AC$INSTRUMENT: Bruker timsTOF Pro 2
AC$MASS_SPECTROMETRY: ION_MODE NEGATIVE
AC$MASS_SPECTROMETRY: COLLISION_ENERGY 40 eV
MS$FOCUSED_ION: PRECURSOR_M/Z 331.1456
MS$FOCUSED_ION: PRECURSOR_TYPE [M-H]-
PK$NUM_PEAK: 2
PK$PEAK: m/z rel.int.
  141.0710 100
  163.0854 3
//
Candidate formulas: C21H20N2O2 (+1.2 ppm), C15H22F2N2O4 (-5.7 ppm), C8H25ClN8O2S (+5.7 ppm), C16H26FO4P (-7.2 ppm); 52 CHNOPSFCl formulas within 10 ppm. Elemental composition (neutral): C21H20N2O2. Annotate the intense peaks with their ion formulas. 141.0710 C11H9-. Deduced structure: CN(C)C(=O)c1ccc(NC(=O)Cc2cccc3ccccc23)cc1.
